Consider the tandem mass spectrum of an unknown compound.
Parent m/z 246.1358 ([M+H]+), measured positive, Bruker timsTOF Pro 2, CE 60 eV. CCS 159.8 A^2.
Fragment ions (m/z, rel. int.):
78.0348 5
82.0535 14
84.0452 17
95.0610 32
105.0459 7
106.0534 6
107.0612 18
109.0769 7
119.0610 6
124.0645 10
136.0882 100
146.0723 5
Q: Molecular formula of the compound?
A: C12H15N5O
Q: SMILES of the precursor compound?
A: c1(C)cc(=O)[nH]c(CNc2cc(C)nc(C)n2)n1
